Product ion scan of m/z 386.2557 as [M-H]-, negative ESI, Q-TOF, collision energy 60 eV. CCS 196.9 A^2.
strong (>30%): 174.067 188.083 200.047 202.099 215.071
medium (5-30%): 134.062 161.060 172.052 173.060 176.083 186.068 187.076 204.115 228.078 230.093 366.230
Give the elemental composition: C21H33N5O2. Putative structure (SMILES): c1(C)nn(C)c2[nH]c(=O)c(CCC(=O)NCC3CCN(CC(C)C)C3)c(C)c12.
